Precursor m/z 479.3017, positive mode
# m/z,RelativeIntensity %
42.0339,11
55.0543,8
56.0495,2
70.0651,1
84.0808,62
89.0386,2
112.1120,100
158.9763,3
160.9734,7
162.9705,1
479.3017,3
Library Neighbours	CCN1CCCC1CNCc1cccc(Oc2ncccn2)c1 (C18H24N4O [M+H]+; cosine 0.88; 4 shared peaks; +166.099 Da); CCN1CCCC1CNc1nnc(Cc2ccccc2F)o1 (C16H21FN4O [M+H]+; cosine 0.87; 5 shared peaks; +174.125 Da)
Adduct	[M+H]+
Candidate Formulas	C28H38N4O3 (+0.1 ppm), C16H38F4N10S (+1.4 ppm), C25H39FN4O4 (-2.3 ppm), C17H41ClF2N8O3 (-2.9 ppm); 45 CHNOPSFCl formulas within 5 ppm
Formula	C28H38N4O3
Fragments	112.1120 C7H14N+; 84.0808 C5H10N+; 42.0339 C2H4N+
Groups	methoxy, tertiary amine, benzene ring, pyridine, piperidine, pyrrolidine, furan
Smiles	COc1cc2c(NC3CCN(C)CC3)cc(-c3ccc(C)o3)nc2cc1OCCCN1CCCC1
Instrument	Orbitrap ID-X, MSn scans merged into one pseudo-MS2
Collision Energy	merged NCE 20/30/40/60
